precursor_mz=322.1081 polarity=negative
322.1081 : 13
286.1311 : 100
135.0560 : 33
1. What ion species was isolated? [M+Cl]-
2. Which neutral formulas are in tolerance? C9H20F3N5S (-1.6 ppm), C14H17N5O2 (+1.7 ppm), C8H23Cl2N7 (-1.7 ppm); 10 CHNOPSFCl formulas within 5 ppm
3. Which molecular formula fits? C14H17N5O2
4. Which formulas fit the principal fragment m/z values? 286.1311 C14H16N5O2-; 135.0560 C7H7N2O-
5. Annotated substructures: amide, urea, benzene ring, pyrazole
6. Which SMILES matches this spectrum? N(Cc1cc(C)nn1C)C(=O)Nc1ccc(C(N)=O)cc1
7. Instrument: Orbitrap ID-X
8. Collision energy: NCE 15
